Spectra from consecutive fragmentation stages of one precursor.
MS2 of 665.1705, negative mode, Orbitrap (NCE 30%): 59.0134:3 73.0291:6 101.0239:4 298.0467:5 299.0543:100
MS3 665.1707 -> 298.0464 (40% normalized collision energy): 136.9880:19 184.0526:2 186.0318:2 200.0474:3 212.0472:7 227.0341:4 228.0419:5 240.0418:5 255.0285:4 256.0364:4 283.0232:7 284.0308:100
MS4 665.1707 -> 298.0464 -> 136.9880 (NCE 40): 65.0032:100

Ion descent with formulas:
C30H33O17- -(C14H23O11)-> C16H10O6-
1. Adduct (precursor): [M-H]-
2. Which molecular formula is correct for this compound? C30H34O17
3. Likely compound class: Phenylpropanoids and polyketides > Flavonoids > Flavonoid glycosides
4. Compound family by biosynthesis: Shikimates and Phenylpropanoids > Flavonoids > Flavones
5. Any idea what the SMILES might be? COc1ccc(-c2cc(=O)c3c(O)cc(OC4OC(CO)C(O)C(O)C4OC4OC(COC(C)=O)C(O)C(O)C4O)c(O)c3o2)cc1
6. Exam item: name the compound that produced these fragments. 7-[2-O-(6-O-Acetyl-beta-D-allopyranosyl)-beta-D-glucopyranosyloxy]-5,8-dihydroxy-4'-methoxyflavone
7. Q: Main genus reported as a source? Sideritis
